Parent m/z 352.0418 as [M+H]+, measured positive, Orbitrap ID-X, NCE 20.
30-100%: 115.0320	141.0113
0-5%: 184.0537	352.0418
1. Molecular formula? C14H13N3O4S2
2. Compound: meloxicam
3. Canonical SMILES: Cc1cnc(NC(=O)C2=C(O)c3ccccc3S(=O)(=O)N2C)s1
